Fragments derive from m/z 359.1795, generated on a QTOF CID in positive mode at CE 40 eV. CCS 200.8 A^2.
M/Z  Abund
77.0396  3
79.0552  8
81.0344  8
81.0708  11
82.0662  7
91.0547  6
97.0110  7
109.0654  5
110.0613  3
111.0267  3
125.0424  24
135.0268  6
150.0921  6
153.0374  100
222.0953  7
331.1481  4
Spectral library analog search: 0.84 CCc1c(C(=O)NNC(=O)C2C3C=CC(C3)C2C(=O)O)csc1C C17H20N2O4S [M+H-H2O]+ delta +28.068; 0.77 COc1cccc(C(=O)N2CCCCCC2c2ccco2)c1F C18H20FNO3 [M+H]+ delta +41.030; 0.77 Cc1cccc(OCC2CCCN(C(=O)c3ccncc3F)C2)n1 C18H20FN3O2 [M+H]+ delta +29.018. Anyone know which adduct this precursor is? [M+H]+. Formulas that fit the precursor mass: C20H26N2O2S (+2.0 ppm), C15H27ClN6S (+4.4 ppm), C16H26N2O7 (-5.0 ppm), C17H27ClF4O (+10.0 ppm); 68 CHNOPSFCl formulas within 10 ppm. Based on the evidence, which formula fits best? C20H26N2O2S. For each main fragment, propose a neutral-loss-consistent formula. 153.0374 C8H9OS+; 125.0424 C7H9S+; 81.0708 C6H9+; 81.0344 C5H5O+; 79.0552 C6H7+. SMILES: CCc1c(C(=O)N2CC3(C2)CN(C(=O)C2CC24CCC4)C3)csc1C. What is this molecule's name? 2-(4-ethyl-5-methylthiophene-3-carbonyl)-6-{spiro[2.3]hexane-1-carbonyl}-2,6-diazaspiro[3.3]heptane.
